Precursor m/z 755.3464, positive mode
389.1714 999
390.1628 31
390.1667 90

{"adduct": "[2M+Na]+", "neutral_mass": "366.1804", "formula": "C19H22N6O2", "precursor_ion": "C38H44N12NaO4+", "instrument": "Bruker timsTOF Pro 2", "collision_energy": "40 eV"}
